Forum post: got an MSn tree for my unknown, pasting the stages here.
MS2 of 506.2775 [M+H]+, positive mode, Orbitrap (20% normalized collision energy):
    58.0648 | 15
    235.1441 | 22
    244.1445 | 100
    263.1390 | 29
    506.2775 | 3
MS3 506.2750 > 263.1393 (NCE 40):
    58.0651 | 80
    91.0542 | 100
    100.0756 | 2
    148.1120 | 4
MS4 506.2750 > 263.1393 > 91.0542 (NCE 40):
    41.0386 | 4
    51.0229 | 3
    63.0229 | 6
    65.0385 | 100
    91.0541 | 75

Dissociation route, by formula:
C28H36N5O4+ -(C14H17N3O)-> C14H19N2O3+ -(C7H12N2O3)-> C7H7+
1. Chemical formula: C28H35N5O4
2. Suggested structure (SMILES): CN1N=C2CCN(C(=O)C(COCc3ccccc3)NC(=O)C(C)(C)N)CC2(Cc2ccccc2)C1=O
3. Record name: Capromorelin
